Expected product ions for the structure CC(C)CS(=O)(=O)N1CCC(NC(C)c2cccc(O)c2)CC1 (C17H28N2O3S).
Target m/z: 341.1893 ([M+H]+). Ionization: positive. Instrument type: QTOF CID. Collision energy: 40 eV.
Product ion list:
s > 30 % | 121.065
m 5–30 % | 77.039 84.081 91.055 93.070 103.055
w ≤ 5 % | 150.058 204.106
Ion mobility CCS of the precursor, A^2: 182.3
